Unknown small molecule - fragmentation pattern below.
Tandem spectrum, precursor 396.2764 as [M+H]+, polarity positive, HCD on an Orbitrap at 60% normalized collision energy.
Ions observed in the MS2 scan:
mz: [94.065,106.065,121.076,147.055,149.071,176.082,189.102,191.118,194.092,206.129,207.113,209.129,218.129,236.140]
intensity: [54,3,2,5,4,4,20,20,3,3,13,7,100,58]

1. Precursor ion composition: C23H34N5O+
2. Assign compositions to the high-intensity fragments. 218.129 C12H16N3O+, 189.102 C11H13N2O+, 94.065 C6H8N+
3. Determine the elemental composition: C23H33N5O
4. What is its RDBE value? 10
5. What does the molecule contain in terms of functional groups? amide; secondary amine; pyridine; piperidine; pyrazole
6. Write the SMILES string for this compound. C1Cc2c(c(C(=O)N3CCCCC3)nn2CCC)CC1NCCc1ccncc1
